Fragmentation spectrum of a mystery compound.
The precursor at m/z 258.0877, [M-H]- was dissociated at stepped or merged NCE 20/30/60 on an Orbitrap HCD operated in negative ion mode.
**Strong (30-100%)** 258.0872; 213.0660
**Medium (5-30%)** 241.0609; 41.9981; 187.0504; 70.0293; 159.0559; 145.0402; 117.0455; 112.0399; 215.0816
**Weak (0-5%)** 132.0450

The [M-H]- assignment implies a neutral mass of 258.0877 + 1.0073 = 259.0950 Da.
Formula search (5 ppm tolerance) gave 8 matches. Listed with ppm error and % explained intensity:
C9H17F3NO2P +0.3 ppm, 80%
C8H14ClN7O +0.5 ppm, 90%
C13H13N3O3 -2.8 ppm, 100%
Looks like C13H13N3O3 is the answer: fragments fit, -2.8 ppm, RDBE 9.
Fragment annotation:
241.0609 C13H9N2O3-, loss of ammonia (H3N)
213.0660 C12H9N2O2-, loss of formamide (or NH3 + CO) (CH3NO)
187.0504 C10H7N2O2-, loss of C3H5NO
159.0559 C9H7N2O-, loss of C4H5NO2
145.0402 C8H5N2O-, loss of C5H7NO2
117.0455 C7H5N2-, loss of C6H7NO3
112.0399 C5H6NO2-, loss of C8H6N2O
70.0293 C3H4NO-, loss of C10H8N2O2
41.9981 CNO-, loss of C12H12N2O2; cyanate
Structural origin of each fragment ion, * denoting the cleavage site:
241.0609 *c1cccc2c1CN(C1CCC(=O)NC1=O)C2=O
187.0504 *C(=O)C(*)N1Cc2c(N)cccc2C1=O
159.0559 *C(*)N1Cc2c(N)cccc2C1=O
145.0402 *N1Cc2c(N)cccc2C1=O
Matched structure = Lenalidomide, C13H13N3O3, Nc1cccc2c1CN(C1CCC(=O)NC1=O)C2=O
